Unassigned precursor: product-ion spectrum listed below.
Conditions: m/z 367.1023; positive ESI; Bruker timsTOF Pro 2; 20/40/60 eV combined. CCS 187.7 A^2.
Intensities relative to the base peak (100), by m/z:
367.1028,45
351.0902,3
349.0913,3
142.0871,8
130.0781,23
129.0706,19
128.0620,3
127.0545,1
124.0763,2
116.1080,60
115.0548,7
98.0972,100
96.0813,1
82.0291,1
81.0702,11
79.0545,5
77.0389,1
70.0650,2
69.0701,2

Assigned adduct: [M+H]+. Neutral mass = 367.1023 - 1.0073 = 366.0950 Da.
Allowing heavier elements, C17H23BrN2O2 fits at +2.0 ppm (RDBE 7).
Which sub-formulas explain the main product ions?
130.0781 C10H10+, loss of C7H14BrN2O2
129.0706 C10H9+, loss of C7H15BrN2O2
116.1080 C6H14NO+, loss of C11H10BrNO
98.0972 C6H12N+, loss of C11H12BrNO2
81.0702 C6H9+, loss of C11H15BrN2O2
Likely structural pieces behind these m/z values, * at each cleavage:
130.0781 *c1ccc(C2CC(*)C2)cc1
129.0706 *c1ccc(C2CC(*)C2)cc1
116.1080 *N1CC(C)CC(O)C1
98.0972 *C1CC(C)CN(*)C1
Conclusion: (3RS,5SR)-3-hydroxy-5-methyl-N-[(1r,3r)-3-(4-bromophenyl)cyclobutyl]piperidine-1-carboxamide, C17H23BrN2O2, CC1CC(O)CN(C(=O)NC2CC(c3ccc(Br)cc3)C2)C1.
